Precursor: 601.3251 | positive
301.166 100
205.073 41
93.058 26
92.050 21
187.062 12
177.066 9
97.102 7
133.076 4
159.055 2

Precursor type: [2M+H]+. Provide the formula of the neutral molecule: C16H20N4O2. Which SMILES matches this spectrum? O=C(OCC1CCCCC1)c1cn(Cc2cccnc2)nn1. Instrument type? Bruker timsTOF Pro 2. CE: 20/40/60 eV combined. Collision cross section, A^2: 259.9.
